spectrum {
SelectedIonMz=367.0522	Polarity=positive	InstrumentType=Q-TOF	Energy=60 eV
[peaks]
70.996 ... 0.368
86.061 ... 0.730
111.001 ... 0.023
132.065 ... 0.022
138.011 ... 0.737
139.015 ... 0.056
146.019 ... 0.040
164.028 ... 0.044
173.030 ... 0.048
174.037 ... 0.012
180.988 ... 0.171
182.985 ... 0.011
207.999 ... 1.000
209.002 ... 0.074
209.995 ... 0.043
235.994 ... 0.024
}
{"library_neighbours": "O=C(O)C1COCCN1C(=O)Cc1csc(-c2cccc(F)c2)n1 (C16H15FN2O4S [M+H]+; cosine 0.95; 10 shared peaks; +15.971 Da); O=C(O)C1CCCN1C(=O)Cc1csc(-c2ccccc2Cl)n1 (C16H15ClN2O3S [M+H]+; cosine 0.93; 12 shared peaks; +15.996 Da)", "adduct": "[M+H]+", "formula": "C16H15ClN2O4S", "smiles": "O=C(O)C1COCCN1C(=O)Cc1csc(-c2ccc(Cl)cc2)n1"}
